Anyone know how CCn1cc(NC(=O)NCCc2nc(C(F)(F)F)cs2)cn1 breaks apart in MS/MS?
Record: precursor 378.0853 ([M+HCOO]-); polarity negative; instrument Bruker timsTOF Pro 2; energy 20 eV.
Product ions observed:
153.0781  999 = C6H9N4O-, 165.0779  240 = C7H9N4O-, 332.0796  215 = C12H13F3N5OS-, 165.9944  170 = C5H3F3NS-
